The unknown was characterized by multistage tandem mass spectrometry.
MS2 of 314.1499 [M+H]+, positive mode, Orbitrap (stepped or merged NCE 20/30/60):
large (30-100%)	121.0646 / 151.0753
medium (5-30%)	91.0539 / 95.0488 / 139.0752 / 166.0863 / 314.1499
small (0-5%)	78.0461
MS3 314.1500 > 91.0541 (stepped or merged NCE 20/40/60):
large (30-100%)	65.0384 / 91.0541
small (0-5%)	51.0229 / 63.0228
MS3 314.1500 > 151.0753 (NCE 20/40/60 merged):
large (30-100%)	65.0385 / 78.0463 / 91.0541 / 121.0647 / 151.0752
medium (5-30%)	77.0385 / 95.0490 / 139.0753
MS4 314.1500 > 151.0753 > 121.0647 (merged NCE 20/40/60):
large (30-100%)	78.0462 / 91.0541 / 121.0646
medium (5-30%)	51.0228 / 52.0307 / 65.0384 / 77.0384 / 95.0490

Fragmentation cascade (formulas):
C17H20N3O3+ -(C10H13N3O3)-> C7H7+
C17H20N3O3+ -(C8H9N3O)-> C9H11O2+ -(CH2O)-> C8H9O+
Formula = C17H19N3O3
Smiles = COc1ccc(CNC(=O)c2cc(C3CC3)ncn2)c(OC)c1
